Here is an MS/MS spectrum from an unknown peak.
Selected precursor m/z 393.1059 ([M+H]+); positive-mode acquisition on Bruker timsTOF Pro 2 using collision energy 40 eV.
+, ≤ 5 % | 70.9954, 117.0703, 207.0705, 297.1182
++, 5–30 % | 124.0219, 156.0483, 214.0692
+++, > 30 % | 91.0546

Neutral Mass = 392.0977
Precursor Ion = C17H21N4O3S2+
Fragments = 156.0483 C7H10NOS+, 124.0219 C6H6NS+, 91.0546 C7H7+
Diagnostic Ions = 91.0546 = benzyl/tropylium
Formula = C17H20N4O3S2
Rdbe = 10
Groups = methoxy; benzene ring; thiazole
Smiles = c1sc(C(C)OC)nc1CS(=O)(=O)c1nnc(C)n1Cc1ccccc1
Name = 4-benzyl-3-{[2-(1-methoxyethyl)-1,3-thiazol-4-yl]methanesulfonyl}-5-methyl-4H-1,2,4-triazole
